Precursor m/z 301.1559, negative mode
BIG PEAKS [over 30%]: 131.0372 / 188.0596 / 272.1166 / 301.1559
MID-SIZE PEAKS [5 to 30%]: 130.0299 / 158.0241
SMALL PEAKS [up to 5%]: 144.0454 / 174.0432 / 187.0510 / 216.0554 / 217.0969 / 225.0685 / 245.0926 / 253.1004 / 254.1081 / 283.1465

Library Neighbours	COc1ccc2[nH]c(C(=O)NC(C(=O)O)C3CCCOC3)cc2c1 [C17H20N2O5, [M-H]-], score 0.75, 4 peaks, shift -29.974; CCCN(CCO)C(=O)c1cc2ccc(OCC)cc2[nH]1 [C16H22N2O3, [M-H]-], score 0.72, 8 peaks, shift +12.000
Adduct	[M-H]-
Neutral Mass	302.1630
Formula	C17H22N2O3
Fragments	272.1166 C15H16N2O3-; 188.0596 C10H8N2O2-; 131.0372 C8H5NO-
Smiles	CCOc1ccc2cc(C(=O)N3CC(O)C(CC)C3)[nH]c2c1
Instrument	Bruker timsTOF Pro 2
Collision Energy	stepped 20/40/60 eV
Ccs	187.8
